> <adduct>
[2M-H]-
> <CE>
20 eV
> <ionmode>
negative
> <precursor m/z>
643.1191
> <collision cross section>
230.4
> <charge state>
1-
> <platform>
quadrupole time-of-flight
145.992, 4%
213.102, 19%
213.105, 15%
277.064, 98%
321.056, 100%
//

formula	C14H14N2O5S
precursor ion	C28H27N4O10S2-
rdbe	9
name	1-[(1,2-oxazol-3-yl)methanesulfonyl]-1,2,3,4-tetrahydroquinoline-4-carboxylic acid
smiles	O=C(O)C1CCN(S(=O)(=O)Cc2ccon2)c2ccccc21
